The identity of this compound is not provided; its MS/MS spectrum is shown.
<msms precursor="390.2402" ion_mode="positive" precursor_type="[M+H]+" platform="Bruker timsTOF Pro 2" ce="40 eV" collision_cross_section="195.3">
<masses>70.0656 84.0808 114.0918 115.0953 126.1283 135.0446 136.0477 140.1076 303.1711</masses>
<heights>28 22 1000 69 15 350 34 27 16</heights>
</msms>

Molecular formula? C21H31N3O4. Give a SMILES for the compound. O=C(CN(CCN1CCOCC1)C1CCCC1)NCc1ccc2c(c1)OCO2.
